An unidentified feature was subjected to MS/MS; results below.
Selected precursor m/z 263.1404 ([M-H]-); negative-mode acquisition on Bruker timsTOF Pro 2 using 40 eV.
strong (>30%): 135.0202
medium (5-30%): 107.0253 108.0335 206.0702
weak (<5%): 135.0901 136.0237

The [M-H]- assignment implies a neutral mass of 263.1404 + 1.0073 = 264.1477 Da.
Searched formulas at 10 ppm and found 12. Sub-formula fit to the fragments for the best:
C14H20N2O3 +1.1 ppm, 97%
C7H20N8OS -1.5 ppm, 11%
C12H22F2N2S +1.9 ppm, 5%
C9H21ClN6O +4.3 ppm, 92%
C14H20N2O3 (+1.1 ppm, RDBE 6) gives the best fit to the product ions.
Reading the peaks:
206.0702 C10H10N2O3-, loss of C4H9
135.0202 C6H3N2O2-, loss of C8H16O
108.0335 C5H4N2O-, loss of C9H15O2
107.0253 C5H3N2O-, loss of C9H16O2
Which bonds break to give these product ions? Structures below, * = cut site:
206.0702 *Oc1ccc(NC(=O)C2CCOC2)cn1
135.0202 *Oc1ccc(NC(*)=O)cn1
108.0335 *Nc1ccc(O*)nc1
107.0253 *Nc1ccc(O*)nc1
Pretty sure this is C1(C(=O)Nc2ccc(OCC(C)C)nc2)CCOC1 - formula checks out as C14H20N2O3.
